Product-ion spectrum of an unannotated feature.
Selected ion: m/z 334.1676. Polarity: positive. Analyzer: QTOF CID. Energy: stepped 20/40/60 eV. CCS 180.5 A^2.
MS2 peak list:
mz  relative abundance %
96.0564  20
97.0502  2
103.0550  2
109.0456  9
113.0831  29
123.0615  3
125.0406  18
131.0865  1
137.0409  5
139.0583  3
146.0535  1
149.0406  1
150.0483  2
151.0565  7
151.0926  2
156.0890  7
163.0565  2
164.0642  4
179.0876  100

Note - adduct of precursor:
[M+H]+
Top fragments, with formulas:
179.0876 C11H12FO+, 151.0565 C9H8FO+, 139.0583 C8H8FO+, 137.0409 C8H6FO+, 125.0406 C7H6FO+, 123.0615 C8H8F+, 113.0831 C4H9N4+, 109.0456 C7H6F+
Write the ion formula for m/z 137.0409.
C8H6FO+
The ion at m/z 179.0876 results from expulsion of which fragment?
C5H9N5O
What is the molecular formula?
C16H20FN5O2
Predicted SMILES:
Cn1cnc(CNC(=O)NC2CC(C)(C)Oc3cc(F)ccc32)n1
Which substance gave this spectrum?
1-(7-fluoro-2,2-dimethyl-3,4-dihydro-2H-1-benzopyran-4-yl)-3-[(1-methyl-1H-1,2,4-triazol-3-yl)methyl]urea
